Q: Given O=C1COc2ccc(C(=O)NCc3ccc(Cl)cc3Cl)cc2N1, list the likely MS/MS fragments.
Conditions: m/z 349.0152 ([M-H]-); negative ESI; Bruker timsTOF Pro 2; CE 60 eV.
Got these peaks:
intense: 118.030 [C7H4NO-]. moderate: 148.039 [C8H6NO2-] 146.024 [C8H4NO2-] 145.041 [C8H5N2O-] 143.024 [C8H3N2O-] 120.046 [C7H6NO-] 117.022 93.035 [C6H5O-].
CCS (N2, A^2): 187.2
